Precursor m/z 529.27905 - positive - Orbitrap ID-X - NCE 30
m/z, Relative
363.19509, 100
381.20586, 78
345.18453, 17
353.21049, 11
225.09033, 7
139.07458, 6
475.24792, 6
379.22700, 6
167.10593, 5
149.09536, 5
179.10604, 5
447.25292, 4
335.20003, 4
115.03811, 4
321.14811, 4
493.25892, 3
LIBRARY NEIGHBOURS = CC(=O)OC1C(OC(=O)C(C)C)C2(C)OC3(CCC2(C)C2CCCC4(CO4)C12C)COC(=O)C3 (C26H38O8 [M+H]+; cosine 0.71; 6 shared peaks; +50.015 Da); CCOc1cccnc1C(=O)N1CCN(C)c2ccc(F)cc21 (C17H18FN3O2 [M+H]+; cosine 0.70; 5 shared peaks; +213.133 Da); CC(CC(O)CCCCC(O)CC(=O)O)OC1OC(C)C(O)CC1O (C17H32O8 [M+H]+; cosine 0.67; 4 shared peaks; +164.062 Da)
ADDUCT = [M+H]+
CANDIDATE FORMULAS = C18H41ClN10O4S (-0.7 ppm), C22H41F5O8 (-0.7 ppm), C30H40O8 (-1.0 ppm), C22H38FN8O4P (-3.8 ppm), C17H38FN10O6P (+3.8 ppm); 123 CHNOPSFCl formulas within 5 ppm
FORMULA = C30H40O8
CLASS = Lipids and lipid-like molecules > Steroids and steroid derivatives
GROUPS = carboxylic acid; ketone; alcohol; steroid-type tetracycle
NAME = Deacetyl ganoderic acid F
SMILES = CC(CC(=O)CC(C)C1CC(=O)C2(C)C3=C(C(=O)C(O)C12C)C1(C)CCC(=O)C(C)(C)C1CC3=O)C(=O)O
